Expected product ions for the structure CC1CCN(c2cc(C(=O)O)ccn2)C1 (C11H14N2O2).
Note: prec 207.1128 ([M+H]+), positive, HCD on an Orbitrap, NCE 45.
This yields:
(41.0386, 2) C3H5+|(69.0697, 4) C5H9+|(139.0500, 5) C6H7N2O2+|(151.0500, 100) C7H7N2O2+|(205.0969, 17)|(207.1126, 25) C11H15N2O2+
